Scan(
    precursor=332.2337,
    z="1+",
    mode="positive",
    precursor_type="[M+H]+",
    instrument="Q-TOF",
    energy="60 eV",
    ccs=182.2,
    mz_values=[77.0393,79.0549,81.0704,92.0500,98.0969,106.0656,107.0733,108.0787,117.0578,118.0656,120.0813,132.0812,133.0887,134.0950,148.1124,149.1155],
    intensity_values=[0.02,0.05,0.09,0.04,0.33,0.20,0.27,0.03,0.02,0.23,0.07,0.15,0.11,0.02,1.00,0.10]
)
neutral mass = 331.2260
precursor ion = C19H30N3O2+
fragments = 148.1124 C10H14N+, 107.0733 C7H9N+, 98.0969 C6H12N+
formula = C19H29N3O2
rdbe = 7
groups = amide; pyridine
smiles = CC(=O)NC(CC1CCC1)C(=O)NCC(C)(C)c1ncccc1C
